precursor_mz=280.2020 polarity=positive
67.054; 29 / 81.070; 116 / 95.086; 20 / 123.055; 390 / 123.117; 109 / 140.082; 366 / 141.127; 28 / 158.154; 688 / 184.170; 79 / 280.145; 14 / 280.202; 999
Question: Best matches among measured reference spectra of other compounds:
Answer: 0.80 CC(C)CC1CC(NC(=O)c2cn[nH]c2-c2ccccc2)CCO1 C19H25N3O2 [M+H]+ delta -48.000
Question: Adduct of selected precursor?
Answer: [M+H]+
Question: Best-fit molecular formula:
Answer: C15H25N3O2
Question: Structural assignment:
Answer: CC(NC(CCO)C1CCCCC1)c1ccc(=O)[nH]n1
Question: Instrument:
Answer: Orbitrap ID-X
Question: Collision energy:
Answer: NCE 20
